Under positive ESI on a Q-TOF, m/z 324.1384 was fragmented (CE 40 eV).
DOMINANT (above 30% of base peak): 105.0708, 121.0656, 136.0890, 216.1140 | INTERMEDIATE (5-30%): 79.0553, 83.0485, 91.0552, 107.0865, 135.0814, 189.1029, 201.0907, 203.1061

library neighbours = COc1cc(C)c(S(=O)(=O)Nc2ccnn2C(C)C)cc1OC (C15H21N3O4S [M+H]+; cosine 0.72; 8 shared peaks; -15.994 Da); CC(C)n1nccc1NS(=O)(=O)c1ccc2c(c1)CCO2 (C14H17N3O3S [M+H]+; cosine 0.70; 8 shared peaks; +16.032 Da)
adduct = [M+H]+
formula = C15H21N3O3S
rdbe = 7
smiles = COc1ccc(S(=O)(=O)Nc2ccnn2C(C)C)c(C)c1C
